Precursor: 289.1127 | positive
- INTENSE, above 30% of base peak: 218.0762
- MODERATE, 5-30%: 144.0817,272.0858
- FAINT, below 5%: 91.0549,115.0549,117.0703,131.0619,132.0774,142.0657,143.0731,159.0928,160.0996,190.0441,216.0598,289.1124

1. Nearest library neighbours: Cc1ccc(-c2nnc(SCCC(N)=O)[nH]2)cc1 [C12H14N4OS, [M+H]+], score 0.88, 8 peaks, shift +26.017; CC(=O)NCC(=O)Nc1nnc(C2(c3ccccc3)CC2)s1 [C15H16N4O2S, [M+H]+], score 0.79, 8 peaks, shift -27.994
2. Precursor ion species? [M+H]+
3. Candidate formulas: C14H16N4OS (+3.3 ppm), C16H14F2N2O (-6.9 ppm), C10H22ClFN2O2S (-7.1 ppm), C9H16F4N4S (+7.8 ppm), C8H16ClF3N6 (-7.9 ppm); 35 CHNOPSFCl formulas within 10 ppm
4. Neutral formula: C14H16N4OS
5. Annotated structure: C(CC(N)=O)Sc1n[nH]c(-c2ccc3c(c2)CCC3)n1
6. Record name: 3-{[5-(2,3-dihydro-1H-inden-5-yl)-1H-1,2,4-triazol-3-yl]sulfanyl}propanamide
7. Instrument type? Bruker timsTOF Pro 2
8. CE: stepped 20/40/60 eV
9. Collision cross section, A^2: 169.6
